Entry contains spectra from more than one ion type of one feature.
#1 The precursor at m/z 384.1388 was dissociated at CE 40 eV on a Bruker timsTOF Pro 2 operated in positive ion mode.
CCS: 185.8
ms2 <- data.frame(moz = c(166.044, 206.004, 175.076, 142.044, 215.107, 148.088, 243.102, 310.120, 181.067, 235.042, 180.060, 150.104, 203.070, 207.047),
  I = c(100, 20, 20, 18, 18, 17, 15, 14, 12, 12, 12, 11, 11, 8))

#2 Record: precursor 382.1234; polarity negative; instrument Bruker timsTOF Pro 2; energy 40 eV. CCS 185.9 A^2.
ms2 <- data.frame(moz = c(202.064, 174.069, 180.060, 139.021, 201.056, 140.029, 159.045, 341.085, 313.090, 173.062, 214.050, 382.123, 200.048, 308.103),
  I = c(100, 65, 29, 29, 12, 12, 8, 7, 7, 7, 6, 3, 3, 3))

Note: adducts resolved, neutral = 383.1315 from 384.1388 as [M+H]+, 383.1307 from 382.1234 as [M-H]-.
formula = C20H21N3O3S
fragments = from the [M-H]- precursor, 341.085 C17H15N3O3S-, 201.056 C12H9O3-, 180.060 C8H10N3S-, 159.045 C10H7O2-, 140.029 C5H6N3S-
smiles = C(=C)Cn1c(SCc2cc(=O)oc3cc(O)c(CC)cc23)nnc1C1CC1
